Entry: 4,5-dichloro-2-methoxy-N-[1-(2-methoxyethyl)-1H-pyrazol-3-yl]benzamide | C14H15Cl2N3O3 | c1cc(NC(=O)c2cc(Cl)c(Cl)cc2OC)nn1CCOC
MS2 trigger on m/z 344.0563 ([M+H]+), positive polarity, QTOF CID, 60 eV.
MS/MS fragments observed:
159.9484 Th, 1.00 / 202.9669 Th, 0.48 = C8H5Cl2O2+ / 144.9612 Th, 0.31 = C6H3Cl2+ / 187.9435 Th, 0.27 / 111.0002 Th, 0.16 = C6H4Cl+ / 131.9534 Th, 0.11 = C5H2Cl2+ / 108.9843 Th, 0.09 = C6H2Cl+ / 172.9658 Th, 0.09 / 96.9846 Th, 0.08 / 224.9860 Th, 0.07 / 146.9773 Th, 0.05 = C6H5Cl2+ / 252.9832 Th, 0.05
